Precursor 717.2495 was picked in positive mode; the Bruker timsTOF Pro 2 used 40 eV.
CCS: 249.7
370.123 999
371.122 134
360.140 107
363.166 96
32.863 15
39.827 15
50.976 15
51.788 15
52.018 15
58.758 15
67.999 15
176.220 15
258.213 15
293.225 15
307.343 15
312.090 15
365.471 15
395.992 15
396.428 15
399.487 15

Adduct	[2M+Na]+
Formula	C17H21N3O3S
Smiles	CS(=O)(=O)NC1CCCC1CNC(=O)c1nccc2ccccc12
